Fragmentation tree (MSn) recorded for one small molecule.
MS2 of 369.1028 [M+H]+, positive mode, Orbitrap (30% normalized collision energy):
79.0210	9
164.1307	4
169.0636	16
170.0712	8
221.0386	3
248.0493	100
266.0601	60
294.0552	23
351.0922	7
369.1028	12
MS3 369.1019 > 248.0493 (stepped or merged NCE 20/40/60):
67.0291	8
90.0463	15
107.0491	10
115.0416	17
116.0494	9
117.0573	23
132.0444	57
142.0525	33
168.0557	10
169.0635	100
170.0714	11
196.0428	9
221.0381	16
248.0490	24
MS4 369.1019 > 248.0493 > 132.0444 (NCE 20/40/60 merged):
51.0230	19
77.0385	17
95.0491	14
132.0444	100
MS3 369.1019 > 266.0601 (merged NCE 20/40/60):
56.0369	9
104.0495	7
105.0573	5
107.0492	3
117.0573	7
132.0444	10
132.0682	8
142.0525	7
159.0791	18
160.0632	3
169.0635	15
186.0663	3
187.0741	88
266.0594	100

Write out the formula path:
C18H17N4O3S+ -(C7H7NO)-> C11H10N3O2S+
{"formula": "C18H16N4O3S", "smiles": "CS(=O)(=O)c1ccc(-c2cnc(N)c(C(=O)Nc3ccccc3)n2)cc1"}
